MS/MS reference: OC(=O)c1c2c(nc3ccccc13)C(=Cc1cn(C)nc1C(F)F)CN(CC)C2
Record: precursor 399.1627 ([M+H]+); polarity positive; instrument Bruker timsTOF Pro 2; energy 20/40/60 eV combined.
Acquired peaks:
145.0576	23
254.1053	12	C15H14N2O2+
258.1029	11	C17H12N3+
270.1024	16
271.1064	11
272.1155	21
285.1139	17	C18H13N4+
286.1129	14	C16H14F2N3+
315.1610	14	C20H19N4+
359.1508	15	C21H19N4O2+
379.1571	74	C21H20FN4O2+
399.1634	100	C21H21F2N4O2+
CCS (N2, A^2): 193.7
